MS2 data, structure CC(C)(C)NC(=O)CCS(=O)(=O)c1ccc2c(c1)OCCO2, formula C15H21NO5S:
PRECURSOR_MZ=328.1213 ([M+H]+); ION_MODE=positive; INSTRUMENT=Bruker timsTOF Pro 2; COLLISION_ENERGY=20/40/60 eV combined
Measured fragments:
strong (>30%): 183.0121 [C8H7O3S+] 255.0332 [C11H11O5S+]
medium (5-30%): 156.9963 [C6H5O3S+] 167.9882 185.0091 272.0596 [C11H14NO5S+]
weak (<5%): 120.0210 [C7H4O2+] 134.0369 [C8H6O2+]
